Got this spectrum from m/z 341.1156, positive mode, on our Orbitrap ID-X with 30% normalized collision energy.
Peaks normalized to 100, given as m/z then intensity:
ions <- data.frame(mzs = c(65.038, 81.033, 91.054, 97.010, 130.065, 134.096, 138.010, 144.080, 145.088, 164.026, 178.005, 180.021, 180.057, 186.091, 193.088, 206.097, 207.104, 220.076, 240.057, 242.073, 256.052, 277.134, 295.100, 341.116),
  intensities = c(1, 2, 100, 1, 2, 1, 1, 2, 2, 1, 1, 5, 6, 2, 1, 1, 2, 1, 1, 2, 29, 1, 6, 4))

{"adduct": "[M+H]+", "neutral_mass": "340.1091", "formula": "C18H17ClN4O", "fragments": "91.054 C7H7+", "rdbe": "12", "smiles": "CCN(Cc1ccccc1)C(=O)c1cn(-c2ccccc2Cl)nn1", "name": "N-benzyl-1-(2-chlorophenyl)-N-ethyl-1H-1,2,3-triazole-4-carboxamide"}
